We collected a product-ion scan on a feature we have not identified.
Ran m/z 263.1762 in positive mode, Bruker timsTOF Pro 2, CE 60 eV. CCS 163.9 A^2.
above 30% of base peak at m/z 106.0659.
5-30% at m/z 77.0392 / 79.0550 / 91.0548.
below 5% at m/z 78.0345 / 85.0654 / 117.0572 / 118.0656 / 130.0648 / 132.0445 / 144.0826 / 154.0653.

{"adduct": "[M+H]+", "formula": "C15H22N2O2", "smiles": "CCNCc1ccccc1NC(=O)C1CCOCC1"}
